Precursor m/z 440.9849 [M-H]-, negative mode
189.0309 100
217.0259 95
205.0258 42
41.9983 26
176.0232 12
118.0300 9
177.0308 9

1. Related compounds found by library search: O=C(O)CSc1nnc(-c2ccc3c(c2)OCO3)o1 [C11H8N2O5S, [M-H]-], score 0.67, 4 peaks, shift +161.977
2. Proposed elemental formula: C18H11BrN4O5
3. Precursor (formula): C18H10BrN4O5-
4. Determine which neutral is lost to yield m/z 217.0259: C8H5BrN2O
5. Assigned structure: O=c1[nH]c2cc3c(cc2c(=O)n1Cc1nc(-c2ccc(Br)cc2)no1)OCO3
6. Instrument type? Orbitrap ID-X
7. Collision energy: NCE 45
